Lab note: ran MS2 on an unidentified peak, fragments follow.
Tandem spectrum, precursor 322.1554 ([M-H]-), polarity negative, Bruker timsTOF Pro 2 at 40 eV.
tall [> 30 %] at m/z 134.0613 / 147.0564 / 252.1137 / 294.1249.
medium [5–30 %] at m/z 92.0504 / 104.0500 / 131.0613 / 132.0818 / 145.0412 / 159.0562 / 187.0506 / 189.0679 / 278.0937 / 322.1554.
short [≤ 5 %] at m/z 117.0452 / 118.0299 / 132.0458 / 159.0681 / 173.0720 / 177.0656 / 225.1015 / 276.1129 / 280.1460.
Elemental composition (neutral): C19H21N3O2
Any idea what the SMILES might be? CC(=O)Nc1cccc(C(=O)NCC2(c3ccccn3)CCC2)c1
Identify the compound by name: 3-acetamido-N-{[1-(pyridin-2-yl)cyclobutyl]methyl}benzamide
